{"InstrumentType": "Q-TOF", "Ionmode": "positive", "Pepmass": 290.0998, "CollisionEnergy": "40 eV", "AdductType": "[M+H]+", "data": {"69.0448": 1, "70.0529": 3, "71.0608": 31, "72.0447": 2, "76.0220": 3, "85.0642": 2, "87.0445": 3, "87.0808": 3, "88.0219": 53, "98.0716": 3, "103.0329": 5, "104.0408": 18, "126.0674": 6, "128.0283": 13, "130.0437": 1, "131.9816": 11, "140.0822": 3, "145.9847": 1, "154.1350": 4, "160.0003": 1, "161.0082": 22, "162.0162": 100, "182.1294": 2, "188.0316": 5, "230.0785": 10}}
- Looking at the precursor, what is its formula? C11H20N3O2S2+
- Formula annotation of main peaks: 230.0785 C9H16N3S2+; 188.0316 C6H10N3S2+; 162.0162 C4H8N3S2+; 128.0283 C4H6N3S+; 87.0808 C5H11O+
- Which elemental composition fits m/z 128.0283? C4H6N3S+
- How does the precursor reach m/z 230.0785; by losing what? C2H4O2
- Based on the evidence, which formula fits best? C11H19N3O2S2
- Which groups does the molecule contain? ester, methoxy, aniline nitrogen, thioether
- Proposed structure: COC(=O)C(CC(C)C)Sc1nnc(N(C)C)s1
